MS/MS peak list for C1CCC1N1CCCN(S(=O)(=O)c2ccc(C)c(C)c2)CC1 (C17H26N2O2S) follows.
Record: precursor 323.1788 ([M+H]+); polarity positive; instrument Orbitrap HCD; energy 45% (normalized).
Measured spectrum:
44.0493 ... 161 "C2H6N+"
55.0539 ... 615 "C4H7+"
58.0648 ... 187 "C3H8N+"
69.0570 ... 91 "C4H7N+"
70.0648 ... 114 "C4H8N+"
82.0646 ... 103 "C5H8N+"
83.0725 ... 658 "C5H9N+"
98.0834 ... 116 "C5H10N2+"
99.0913 ... 259 "C5H11N2+"
111.0913 ... 97 "C6H11N2+"
112.0989 ... 71 "C6H12N2+"
113.1070 ... 133 "C6H13N2+"
169.0313 ... 157 "C8H9O2S+"
269.1317 ... 999 "C13H21N2O2S+"
281.1314 ... 107 "C14H21N2O2S+"
323.1788 ... 480 "C17H27N2O2S+"
